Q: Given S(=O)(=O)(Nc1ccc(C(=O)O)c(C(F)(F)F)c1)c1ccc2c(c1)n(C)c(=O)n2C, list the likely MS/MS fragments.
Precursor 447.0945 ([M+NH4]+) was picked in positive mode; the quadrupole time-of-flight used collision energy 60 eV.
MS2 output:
133.077 11 C8H9N2+
161.073 44
162.079 100 C9H10N2O+
163.100 8
177.054 6
177.066 17
179.073 8
188.030 5
Ion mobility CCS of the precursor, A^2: 185.0
